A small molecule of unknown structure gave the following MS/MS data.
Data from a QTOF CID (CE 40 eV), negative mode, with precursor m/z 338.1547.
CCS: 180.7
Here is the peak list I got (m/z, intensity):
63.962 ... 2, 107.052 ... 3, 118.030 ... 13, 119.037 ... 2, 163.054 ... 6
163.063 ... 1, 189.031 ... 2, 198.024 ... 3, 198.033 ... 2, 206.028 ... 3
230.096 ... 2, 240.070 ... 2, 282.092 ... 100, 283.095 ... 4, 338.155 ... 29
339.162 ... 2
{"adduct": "[M-H]-", "neutral_mass": "339.1617", "formula": "C16H25N3O3S", "groups": "methoxy, tertiary amine, sulfonamide, benzene ring, piperazine", "smiles": "COc1ccc(C(NS(=O)(=O)N2CCN(C)CC2)C2CC2)cc1"}
